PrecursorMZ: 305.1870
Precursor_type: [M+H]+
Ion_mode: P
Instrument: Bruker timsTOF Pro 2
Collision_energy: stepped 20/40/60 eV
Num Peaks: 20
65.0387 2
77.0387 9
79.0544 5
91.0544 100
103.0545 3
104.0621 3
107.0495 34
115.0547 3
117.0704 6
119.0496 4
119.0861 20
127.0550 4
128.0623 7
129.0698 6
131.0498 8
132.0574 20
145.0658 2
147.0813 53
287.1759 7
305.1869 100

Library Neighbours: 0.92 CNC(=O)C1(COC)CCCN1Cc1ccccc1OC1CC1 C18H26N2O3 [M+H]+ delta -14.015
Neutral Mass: 304.1787
Candidate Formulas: C14H25FN2O4 (-0.4 ppm), C16H29ClO3 (-2.6 ppm), C17H24N2O3 (+3.4 ppm), C15H21FN6 (-4.8 ppm), C10H21FN8O2 (+8.5 ppm); 17 CHNOPSFCl formulas within 10 ppm
Formula: C17H24N2O3
Fragments: 147.0813 C10H11O+, 107.0495 C7H7O+, 91.0544 C7H7+
Diagnostic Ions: 91.0544 = benzyl/tropylium; 77.0387 = phenyl
Name: 2-{1-[(2-cyclopropoxyphenyl)methyl]-3-hydroxypiperidin-3-yl}acetamide
Smiles: NC(=O)CC1(O)CCCN(Cc2ccccc2OC2CC2)C1
